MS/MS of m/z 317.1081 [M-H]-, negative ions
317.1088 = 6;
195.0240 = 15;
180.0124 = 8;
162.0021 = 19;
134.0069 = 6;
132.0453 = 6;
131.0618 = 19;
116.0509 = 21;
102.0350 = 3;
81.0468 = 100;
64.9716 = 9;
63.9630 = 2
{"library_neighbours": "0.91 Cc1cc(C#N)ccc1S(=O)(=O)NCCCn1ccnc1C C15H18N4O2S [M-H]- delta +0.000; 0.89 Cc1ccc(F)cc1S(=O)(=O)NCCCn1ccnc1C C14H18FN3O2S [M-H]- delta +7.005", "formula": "C15H18N4O2S", "groups": "nitrile, sulfonamide, benzene ring, imidazole", "smiles": "S(=O)(=O)(NCCCn1ccnc1C)c1cc(C#N)ccc1C", "instrument": "Bruker timsTOF Pro 2", "collision_energy": "40 eV", "ccs": "175.6"}
